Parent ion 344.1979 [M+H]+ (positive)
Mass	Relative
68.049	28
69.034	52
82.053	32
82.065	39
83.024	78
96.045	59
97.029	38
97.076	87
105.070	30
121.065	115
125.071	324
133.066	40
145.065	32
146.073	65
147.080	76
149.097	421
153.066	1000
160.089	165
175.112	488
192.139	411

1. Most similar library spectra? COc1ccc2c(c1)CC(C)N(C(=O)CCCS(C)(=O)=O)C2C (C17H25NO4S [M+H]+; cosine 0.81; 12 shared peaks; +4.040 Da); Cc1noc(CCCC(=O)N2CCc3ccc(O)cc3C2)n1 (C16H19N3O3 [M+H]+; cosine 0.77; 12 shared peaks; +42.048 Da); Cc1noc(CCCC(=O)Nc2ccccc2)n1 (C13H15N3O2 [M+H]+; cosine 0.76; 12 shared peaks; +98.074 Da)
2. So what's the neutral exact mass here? 343.1896
3. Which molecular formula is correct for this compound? C19H25N3O3
4. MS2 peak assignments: 192.139 C12H18NO+, 175.112 C12H15O+, 153.066 C7H9N2O2+, 149.097 C10H13O+, 125.071 C6H9N2O+
5. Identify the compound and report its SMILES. COc1ccc2c(c1)CC(C)N(C(=O)CCCc1nc(C)no1)C2C
6. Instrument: Bruker timsTOF Pro 2
7. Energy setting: 40 eV
8. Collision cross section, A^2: 185.9
